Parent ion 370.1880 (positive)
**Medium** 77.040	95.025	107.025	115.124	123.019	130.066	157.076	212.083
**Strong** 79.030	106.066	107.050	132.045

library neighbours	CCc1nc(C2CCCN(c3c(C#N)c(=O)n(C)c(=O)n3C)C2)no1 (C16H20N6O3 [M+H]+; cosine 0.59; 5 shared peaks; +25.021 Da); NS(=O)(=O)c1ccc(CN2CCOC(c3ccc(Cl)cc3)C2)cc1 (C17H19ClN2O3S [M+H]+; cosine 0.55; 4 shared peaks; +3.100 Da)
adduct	[M+H]+
formula	C19H23N5O3
precursor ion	C19H24N5O3+
fragments	132.045 C8H6NO+, 123.019 C5H3N2O2+, 107.025 C5H3N2O+, 106.066 C7H8N+, 79.030 C4H3N2+
smiles	O=C(Nc1ccc(CN2CCN(CC)CC2)cc1)c1cnc(C(=O)O)cn1
instrument	Bruker timsTOF Pro 2
collision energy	60 eV
ccs	202.9
